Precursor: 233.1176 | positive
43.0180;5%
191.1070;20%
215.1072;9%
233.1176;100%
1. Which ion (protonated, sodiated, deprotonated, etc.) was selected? [M+H]+
2. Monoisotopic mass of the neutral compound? 232.1099
3. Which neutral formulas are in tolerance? C7H16N6OS (-1.3 ppm), C14H16O3 (+1.6 ppm), C12H18F2S (+2.6 ppm), C11H17FO4 (-3.3 ppm)
4. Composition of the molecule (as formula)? C14H16O3
5. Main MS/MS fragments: 215.1072 C14H15O2+, 191.1070 C12H15O2+, 43.0180 C2H3O+
6. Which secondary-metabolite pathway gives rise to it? Terpenoids > Meroterpenoids
7. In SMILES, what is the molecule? COc1cc2c(cc1C(C)=O)C=CC(C)(C)O2
8. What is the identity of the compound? Encecalin
9. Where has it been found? Encelia farinosa, Tithonia diversifolia, among others
10. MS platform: Orbitrap ID-X
11. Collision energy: NCE 20
